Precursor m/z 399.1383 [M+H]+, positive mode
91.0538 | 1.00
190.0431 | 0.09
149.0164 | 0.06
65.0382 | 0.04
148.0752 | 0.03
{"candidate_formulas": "C22H18N6S (-0.9 ppm), C17H29F2O2PS2 (-1.1 ppm), C18H29ClF2OS2 (-1.6 ppm), C12H27N6O3PS2 (-3.4 ppm); 85 CHNOPSFCl formulas within 5 ppm", "formula": "C22H18N6S", "smiles": "c1ccc(CSc2nnc(Cn3nnc4ccccc43)n2-c2ccccc2)cc1", "instrument": "Orbitrap ID-X", "collision_energy": "60% (normalized)"}
